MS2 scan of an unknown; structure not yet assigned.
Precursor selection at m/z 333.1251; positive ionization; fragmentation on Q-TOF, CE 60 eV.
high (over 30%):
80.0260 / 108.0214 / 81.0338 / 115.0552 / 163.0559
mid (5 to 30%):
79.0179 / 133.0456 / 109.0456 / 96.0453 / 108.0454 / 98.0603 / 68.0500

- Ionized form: [M+H]+
- Monoisotopic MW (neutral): 332.1172
- Looking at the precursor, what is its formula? C17H18FN2O4+
- Main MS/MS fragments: 163.0559 C10H8FO+; 109.0456 C7H6F+; 81.0338 C5H5O+; 80.0260 C5H4O+; 79.0179 C5H3O+
- Formula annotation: C17H17FN2O4
- Anyone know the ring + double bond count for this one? 10
- Structure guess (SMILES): NC(=O)C1CCN(C(=O)c2ccc(COc3ccccc3F)o2)C1
